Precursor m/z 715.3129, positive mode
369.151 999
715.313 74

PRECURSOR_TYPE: [2M+Na]+
Which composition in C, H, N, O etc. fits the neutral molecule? C15H21F3N4O2
Which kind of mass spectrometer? Bruker timsTOF Pro 2
Energy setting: 20 eV
CCS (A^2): 254.9
